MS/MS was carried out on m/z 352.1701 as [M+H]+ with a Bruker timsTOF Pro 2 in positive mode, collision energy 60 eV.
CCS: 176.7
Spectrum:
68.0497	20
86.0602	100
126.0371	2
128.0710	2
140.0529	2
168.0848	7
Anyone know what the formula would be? C17H25N3O3S
Assigned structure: C1C(O)CC(C(=O)N2CCCC(c3nc(CC)cs3)C2)N1C(C)=O
Library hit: 1-[(2R,4S)-2-[3-(4-ethyl-1,3-thiazol-2-yl)piperidine-1-carbonyl]-4-hydroxypyrrolidin-1-yl]ethan-1-one
